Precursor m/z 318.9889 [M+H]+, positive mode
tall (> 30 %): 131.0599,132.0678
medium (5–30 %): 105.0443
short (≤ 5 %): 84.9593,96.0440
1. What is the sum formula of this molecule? C14H11BrN2S
2. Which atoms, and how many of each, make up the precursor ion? C14H12BrN2S+
3. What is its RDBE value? 10
4. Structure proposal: Brc1ccc(SCc2cn3ccccc3n2)cc1
5. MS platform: Orbitrap ID-X
6. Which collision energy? 60% (normalized)
